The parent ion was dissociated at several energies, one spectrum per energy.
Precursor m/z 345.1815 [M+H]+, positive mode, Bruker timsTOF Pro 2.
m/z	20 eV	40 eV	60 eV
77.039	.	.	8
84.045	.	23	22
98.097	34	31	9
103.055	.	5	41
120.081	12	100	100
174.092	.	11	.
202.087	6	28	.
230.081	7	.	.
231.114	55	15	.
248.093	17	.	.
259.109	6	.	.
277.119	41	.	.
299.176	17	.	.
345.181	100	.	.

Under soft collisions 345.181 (C19H25N2O4+) leads; under hard collisions 120.081 (C8H10N+) leads.
{"formula": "C19H24N2O4", "smiles": "c1ccccc1CC(NC(=O)C1CC(=O)N(C2CCCC2)C1)C(=O)O"}
